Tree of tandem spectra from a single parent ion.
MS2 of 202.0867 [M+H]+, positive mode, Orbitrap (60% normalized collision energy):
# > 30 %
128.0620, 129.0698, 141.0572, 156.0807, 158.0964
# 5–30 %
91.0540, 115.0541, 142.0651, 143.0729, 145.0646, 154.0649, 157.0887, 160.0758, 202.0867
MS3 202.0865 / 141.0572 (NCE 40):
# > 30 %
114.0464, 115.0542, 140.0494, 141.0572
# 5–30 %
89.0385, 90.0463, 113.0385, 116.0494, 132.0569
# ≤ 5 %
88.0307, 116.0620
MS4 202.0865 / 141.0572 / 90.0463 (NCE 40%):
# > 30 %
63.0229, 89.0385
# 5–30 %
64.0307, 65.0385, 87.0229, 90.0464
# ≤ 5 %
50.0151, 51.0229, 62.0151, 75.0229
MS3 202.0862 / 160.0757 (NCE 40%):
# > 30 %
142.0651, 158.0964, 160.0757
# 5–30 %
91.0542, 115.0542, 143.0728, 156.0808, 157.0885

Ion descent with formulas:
C12H12NO2+, minus C2H5O2 gives C10H7N+, minus C3HN gives C7H6+
C12H12NO2+, minus C2H2O gives C10H10NO+
Formula: C12H11NO2
Smiles: c1(C(=O)O)cc2ccc(C)cc2nc1C
